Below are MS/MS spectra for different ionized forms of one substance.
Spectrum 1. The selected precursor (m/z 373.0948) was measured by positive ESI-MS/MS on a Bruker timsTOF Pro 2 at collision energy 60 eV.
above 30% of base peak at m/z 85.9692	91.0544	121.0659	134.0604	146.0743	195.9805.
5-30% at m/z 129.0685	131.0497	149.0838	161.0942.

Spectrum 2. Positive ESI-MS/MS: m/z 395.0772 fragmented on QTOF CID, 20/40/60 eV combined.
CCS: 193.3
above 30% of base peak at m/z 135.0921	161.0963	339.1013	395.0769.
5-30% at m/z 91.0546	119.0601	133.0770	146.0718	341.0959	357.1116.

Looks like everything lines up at 372.0875 from 373.0948 as [M+H]+, 372.0880 from 395.0772 as [M+Na]+ neutral.
{"formula": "C15H15F3N4O2S", "fragments": "from the [M+H]+ precursor, 195.9805 C4HF3N3OS+; 134.0604 C8H8NO+; 131.0497 C9H7O+; 129.0685 C10H9+; 91.0544 C7H7+", "smiles": "COc1ccc(C(NC(=O)Nc2nnc(C(F)(F)F)s2)C2CC2)cc1", "name": "1-[cyclopropyl(4-methoxyphenyl)methyl]-3-[5-(trifluoromethyl)-1,3,4-thiadiazol-2-yl]urea"}
